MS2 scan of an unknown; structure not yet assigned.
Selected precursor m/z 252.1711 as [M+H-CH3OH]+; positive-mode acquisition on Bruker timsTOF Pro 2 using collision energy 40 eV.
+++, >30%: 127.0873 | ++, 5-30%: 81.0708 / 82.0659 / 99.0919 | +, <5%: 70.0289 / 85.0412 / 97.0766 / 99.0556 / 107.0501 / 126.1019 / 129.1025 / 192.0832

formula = C14H25N3O3
name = 4-ethyl-N-[1-(1-methoxycyclobutyl)ethyl]-3-oxopiperazine-1-carboxamide
smiles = CCN1CCN(C(=O)NC(C)C2(OC)CCC2)CC1=O
